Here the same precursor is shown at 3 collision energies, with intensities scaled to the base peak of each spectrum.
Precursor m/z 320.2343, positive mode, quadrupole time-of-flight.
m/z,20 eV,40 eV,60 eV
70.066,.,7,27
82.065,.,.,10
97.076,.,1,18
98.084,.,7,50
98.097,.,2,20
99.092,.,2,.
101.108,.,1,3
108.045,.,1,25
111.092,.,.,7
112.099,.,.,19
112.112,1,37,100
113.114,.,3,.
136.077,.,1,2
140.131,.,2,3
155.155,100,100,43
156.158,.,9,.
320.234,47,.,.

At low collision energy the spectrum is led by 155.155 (C9H19N2+); at high energy, 112.112 (C7H14N+) takes over.
Adduct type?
[M+H]+
Which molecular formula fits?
C18H29N3O2
What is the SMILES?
CCOc1ccc(NC(=O)C(C(C)C)N2CCN(C)CC2)cc1
